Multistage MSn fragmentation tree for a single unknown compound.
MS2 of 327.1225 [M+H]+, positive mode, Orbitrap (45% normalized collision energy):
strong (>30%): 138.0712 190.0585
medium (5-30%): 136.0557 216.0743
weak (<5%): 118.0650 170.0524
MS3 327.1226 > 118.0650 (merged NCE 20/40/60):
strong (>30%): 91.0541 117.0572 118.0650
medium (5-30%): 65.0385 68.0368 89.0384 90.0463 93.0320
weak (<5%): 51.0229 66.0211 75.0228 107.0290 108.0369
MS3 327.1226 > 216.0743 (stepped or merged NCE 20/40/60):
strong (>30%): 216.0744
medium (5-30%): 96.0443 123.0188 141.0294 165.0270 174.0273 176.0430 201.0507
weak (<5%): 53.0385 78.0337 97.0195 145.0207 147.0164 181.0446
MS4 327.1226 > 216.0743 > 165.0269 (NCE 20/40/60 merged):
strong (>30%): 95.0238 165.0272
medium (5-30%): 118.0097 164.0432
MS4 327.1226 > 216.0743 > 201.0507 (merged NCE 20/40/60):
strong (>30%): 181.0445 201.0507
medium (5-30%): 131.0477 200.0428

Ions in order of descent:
C15H15F4N4+ -(C7H7F4N3)-> C8H8N+
C15H15F4N4+ -(C6H6FN)-> C9H9F3N3+ -(CH6FN)-> C8H3F2N2+
C15H15F4N4+ -(C6H6FN)-> C9H9F3N3+ -(CH3)-> C8H6F3N3+
{"formula": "C15H14F4N4", "smiles": "Fc1ccc(N2CCN(c3nccc(C(F)(F)F)n3)CC2)cc1"}
